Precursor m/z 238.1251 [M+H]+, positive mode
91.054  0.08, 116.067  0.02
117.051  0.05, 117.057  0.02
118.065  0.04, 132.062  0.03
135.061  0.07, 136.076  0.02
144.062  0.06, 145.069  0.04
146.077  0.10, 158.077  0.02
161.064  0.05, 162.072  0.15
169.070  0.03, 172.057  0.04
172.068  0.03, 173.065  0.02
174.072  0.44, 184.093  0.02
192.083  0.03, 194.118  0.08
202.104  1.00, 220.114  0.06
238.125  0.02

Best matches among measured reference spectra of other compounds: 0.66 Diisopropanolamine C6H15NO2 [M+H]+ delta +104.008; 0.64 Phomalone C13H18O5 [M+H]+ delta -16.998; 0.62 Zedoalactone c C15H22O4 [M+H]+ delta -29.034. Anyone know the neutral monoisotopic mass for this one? 237.1172. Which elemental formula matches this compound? C11H16BNO4. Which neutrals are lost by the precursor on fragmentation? H2O (water) to 220.114, H4O2 (two waters) to 202.104. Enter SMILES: NCC1OB(O)c2c(OCCCO)cccc21. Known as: Epetraborole. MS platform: Orbitrap ID-X, MSn scans merged into one pseudo-MS2. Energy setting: merged NCE 15/20/40/60.
